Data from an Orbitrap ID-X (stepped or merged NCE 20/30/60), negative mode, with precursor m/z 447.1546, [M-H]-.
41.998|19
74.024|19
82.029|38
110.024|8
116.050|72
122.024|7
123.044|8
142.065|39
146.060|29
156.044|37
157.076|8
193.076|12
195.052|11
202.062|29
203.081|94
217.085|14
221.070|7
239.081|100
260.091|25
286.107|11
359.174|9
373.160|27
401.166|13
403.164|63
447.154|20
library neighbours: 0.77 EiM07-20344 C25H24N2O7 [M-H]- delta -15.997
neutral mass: 448.1634
formula: C25H24N2O6
fragments: 403.164 C24H23N2O4-; 203.081 C11H11N2O2-; 142.065 C10H8N-; 116.050 C8H6N-; 82.029 C4H4NO-
diagnostic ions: 74.024 = glycinate, 41.998 = cyanate
class: Organic acids and derivatives > Carboxylic acids and derivatives
name: EiM07-29535
smiles: COc1cc(C)cc2oc(=O)c(CC(=O)NC(Cc3c[nH]c4ccccc34)C(=O)O)c(C)c12
